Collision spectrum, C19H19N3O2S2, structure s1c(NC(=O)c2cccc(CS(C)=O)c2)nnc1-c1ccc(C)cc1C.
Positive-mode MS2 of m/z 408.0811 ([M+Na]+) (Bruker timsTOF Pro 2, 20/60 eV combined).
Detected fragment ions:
#mass  rel. int.  label
345.090  100  C18H16N3NaOS+
408.078  67  C19H19N3NaO2S2+
346.103  17
346.086  10
179.114  4
Collision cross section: 203.8
